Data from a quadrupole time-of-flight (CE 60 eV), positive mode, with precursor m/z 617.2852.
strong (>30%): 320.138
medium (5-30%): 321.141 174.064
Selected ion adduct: [2M+Na]+
Molecular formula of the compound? C17H19N3O2
Inferred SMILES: O=C(NC1CCCOc2ccccc21)c1cc2n(n1)CCC2
